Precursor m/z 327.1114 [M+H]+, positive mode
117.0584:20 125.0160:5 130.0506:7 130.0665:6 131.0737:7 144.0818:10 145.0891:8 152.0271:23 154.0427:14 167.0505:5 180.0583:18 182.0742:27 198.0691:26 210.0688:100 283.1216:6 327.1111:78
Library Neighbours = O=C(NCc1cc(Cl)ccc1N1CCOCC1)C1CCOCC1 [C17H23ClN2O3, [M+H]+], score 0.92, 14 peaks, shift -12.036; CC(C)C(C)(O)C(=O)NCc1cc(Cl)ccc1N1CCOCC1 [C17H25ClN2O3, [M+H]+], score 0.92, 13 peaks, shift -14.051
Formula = C15H19ClN2O4
Smiles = CC(C(=O)O)C(=O)NCc1cc(Cl)ccc1N1CCOCC1
Instrument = Bruker timsTOF Pro 2
Collision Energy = stepped 20/40/60 eV
Ccs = 172.7
